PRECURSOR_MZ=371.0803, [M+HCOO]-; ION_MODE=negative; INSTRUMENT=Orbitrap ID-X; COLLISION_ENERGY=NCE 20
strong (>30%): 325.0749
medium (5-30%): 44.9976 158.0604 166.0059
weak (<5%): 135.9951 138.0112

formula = C18H15ClN2O2
fragments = 325.0749 C18H14ClN2O2-; 166.0059 C8H5ClNO-; 158.0604 C10H8NO-
neutral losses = CH2O2 (formic acid from the adduct) to 325.0749
smiles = Cc1onc(-c2ccccc2)c1C(=O)NCc1ccc(Cl)cc1
name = N-(4-chlorobenzyl)-5-methyl-3-phenyl-4-isoxazolecarboxamide
